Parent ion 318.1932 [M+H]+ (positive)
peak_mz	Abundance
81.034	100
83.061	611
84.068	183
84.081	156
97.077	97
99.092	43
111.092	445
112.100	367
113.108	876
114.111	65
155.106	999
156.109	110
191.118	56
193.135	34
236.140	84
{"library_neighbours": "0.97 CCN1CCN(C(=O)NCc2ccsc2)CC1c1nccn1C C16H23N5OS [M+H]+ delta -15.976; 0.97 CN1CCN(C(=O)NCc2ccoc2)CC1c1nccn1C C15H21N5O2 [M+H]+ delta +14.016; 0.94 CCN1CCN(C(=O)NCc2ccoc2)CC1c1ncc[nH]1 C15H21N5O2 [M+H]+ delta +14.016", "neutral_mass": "317.1852", "candidate_formulas": "C11H26F3N5S (-0.6 ppm), C16H23N5O2 (+2.4 ppm), C13H27ClF3N3 (+4.3 ppm); 15 CHNOPSFCl formulas within 10 ppm", "formula": "C16H23N5O2", "fragments": "236.140 C12H18N3O2+, 113.108 C6H13N2+, 112.100 C6H12N2+, 111.092 C6H11N2+, 97.077 C5H9N2+, 84.081 C5H10N+, 83.061 C4H7N2+, 81.034 C5H5O+", "smiles": "c1cn(C)c(C2CN(C(=O)NCc3ccoc3)CCN2CC)n1", "name": "4-ethyl-N-[(furan-3-yl)methyl]-3-(1-methyl-1H-imidazol-2-yl)piperazine-1-carboxamide", "instrument": "Bruker timsTOF Pro 2", "collision_energy": "40 eV", "ccs": "172.4"}
